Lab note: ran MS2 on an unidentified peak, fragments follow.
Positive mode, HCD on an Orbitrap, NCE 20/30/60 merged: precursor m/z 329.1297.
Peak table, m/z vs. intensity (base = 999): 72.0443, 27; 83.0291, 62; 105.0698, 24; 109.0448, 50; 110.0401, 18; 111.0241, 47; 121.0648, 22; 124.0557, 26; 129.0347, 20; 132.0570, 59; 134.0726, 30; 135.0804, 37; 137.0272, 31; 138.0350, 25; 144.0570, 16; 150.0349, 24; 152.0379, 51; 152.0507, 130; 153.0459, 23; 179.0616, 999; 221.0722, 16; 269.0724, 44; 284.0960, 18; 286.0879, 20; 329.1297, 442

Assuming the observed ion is [M+H]+, M is 329.1297 - 1.0073 = 328.1224 Da.
Candidates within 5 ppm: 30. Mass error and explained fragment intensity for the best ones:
C18H17FN2O3 +0.3 ppm, 100%
C11H17FN8OS -1.8 ppm, 98%
C12H18FN6O2P +3.5 ppm, 99%
Fragment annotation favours C18H17FN2O3, with a +0.3 ppm error and RDBE of 11.
Assigned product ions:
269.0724 C15H10FN2O2+, loss of C3H8O
179.0616 C9H8FN2O+, loss of C9H10O2
152.0379 C7H5FN2O+, loss of C11H13O2
132.0570 C9H8O+, loss of C9H10FN2O2
109.0448 C7H6F+, loss of C11H12N2O3; fluorobenzyl
Give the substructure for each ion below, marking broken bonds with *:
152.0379 *N(*)c1nc2ccc(F)cc2o1
132.0570 *CC(*)c1ccc(OC)cc1
Conclusion: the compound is COc1ccc(C2CN(c3nc4ccc(F)cc4o3)CCO2)cc1, formula C18H17FN2O3.
